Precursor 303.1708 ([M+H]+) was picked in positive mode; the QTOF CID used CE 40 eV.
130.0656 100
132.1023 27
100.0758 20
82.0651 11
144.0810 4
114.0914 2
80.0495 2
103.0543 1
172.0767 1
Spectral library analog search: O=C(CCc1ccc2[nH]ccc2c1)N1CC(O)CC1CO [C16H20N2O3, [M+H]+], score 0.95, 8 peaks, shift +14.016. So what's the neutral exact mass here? 302.1630. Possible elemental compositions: C17H22N2O3 (+1.6 ppm), C15H24F2N2S (+2.3 ppm), C10H19FN8O2 (+6.7 ppm); 21 CHNOPSFCl formulas within 10 ppm. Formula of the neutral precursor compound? C17H22N2O3. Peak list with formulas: 144.0810 C10H10N+; 132.1023 C6H14NO2+; 130.0656 C9H8N+; 100.0758 C5H10NO+; 82.0651 C5H8N+. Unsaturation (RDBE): 8. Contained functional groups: amide; alcohol; methoxy; benzene ring; indole; pyrrolidine. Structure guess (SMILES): COC1CC(CO)N(C(=O)CCc2ccc3[nH]ccc3c2)C1.
